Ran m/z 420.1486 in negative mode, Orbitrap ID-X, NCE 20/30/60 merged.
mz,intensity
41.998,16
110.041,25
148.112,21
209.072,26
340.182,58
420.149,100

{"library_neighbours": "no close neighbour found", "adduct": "[M+Cl]-", "candidate_formulas": "C15H25FN7O2P (+0.2 ppm), C16H25ClFN7O (-0.3 ppm), C17H23N9S (-1.3 ppm), C21H24FN3O3 (-2.5 ppm), C11H25ClF5N7 (+3.1 ppm); 42 CHNOPSFCl formulas within 5 ppm", "formula": "C21H24FN3O3", "fragments": "340.182 C20H23FN3O-; 148.112 C10H14N-; 110.041 C6H5FN-; 41.998 CNO-", "smiles": "C1C(CNC(=O)Nc2ccc(C(C)(C)C)cc2)OC(=O)N1c1ccc(F)cc1"}
